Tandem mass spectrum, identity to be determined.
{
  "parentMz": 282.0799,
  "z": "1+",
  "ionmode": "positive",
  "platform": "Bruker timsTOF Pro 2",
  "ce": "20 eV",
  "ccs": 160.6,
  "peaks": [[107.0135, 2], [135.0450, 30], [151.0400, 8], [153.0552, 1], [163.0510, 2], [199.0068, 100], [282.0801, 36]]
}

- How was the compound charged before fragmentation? [M+H-H2O]+
- Assign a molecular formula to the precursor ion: C13H16NO4S+
- The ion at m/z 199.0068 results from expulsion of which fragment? C5H9N
- Empirical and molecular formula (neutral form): C13H17NO5S
- Substructures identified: alcohol; sulfonamide; benzene ring
- In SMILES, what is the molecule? CN(C1(CO)CC1)S(=O)(=O)c1ccc2c(c1)OCCO2
